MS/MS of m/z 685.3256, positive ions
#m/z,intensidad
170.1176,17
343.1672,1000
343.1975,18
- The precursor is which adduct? [2M+H]+
- Mass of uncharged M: 342.1580
- Formula: C19H22N2O4
- What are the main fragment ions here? 343.1672 C19H23N2O4+
- Hydrogen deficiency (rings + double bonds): 10
- SMILES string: C(C(=O)N1CCC(C(=O)O)(C(C)C)C1)n1ccc(=O)c2ccccc21
- Instrument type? Bruker timsTOF Pro 2
- Energy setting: stepped 20/40/60 eV
- CCS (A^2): 250.9
